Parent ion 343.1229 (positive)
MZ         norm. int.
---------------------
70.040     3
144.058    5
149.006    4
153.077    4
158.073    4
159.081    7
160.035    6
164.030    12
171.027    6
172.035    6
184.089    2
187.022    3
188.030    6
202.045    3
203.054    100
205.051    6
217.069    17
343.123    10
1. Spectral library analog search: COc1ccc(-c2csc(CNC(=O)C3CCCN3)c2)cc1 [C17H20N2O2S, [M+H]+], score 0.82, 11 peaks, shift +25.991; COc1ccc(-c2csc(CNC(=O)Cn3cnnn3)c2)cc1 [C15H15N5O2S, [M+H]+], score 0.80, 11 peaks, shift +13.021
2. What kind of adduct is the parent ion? [M+H]+
3. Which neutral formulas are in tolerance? C9H20ClFN8OS (+0.8 ppm), C17H18N4O2S (+1.7 ppm), C12H13F3N8O (-2.4 ppm), C9H23ClN8S2 (-5.7 ppm), C15H28Cl2O2S (-9.0 ppm); 78 CHNOPSFCl formulas within 10 ppm
4. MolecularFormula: C17H18N4O2S
5. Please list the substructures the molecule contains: amide; methoxy; benzene ring; thiophene
6. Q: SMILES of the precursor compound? COc1ccc(-c2csc(CNC(=O)C(C)n3cncn3)c2)cc1
7. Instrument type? Bruker timsTOF Pro 2
8. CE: 20/40/60 eV combined
9. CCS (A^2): 183.6
